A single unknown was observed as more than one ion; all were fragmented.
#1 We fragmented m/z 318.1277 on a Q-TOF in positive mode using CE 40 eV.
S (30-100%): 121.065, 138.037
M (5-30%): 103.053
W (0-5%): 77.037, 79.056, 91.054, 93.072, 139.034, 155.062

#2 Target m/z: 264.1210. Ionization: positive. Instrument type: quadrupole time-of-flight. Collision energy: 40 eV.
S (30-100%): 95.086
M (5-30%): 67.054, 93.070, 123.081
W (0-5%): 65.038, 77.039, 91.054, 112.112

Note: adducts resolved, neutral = 295.1385 from 318.1277 as [M+Na]+, 295.1399 from 264.1210 as [M+H-CH3OH]+.
Chemical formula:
C13H20F3NO3
Which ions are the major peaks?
from the [M+Na]+ precursor, 121.065 C8H9O+
Structural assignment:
COC(=O)C1CCCCCC1NC(=O)CCC(F)(F)F
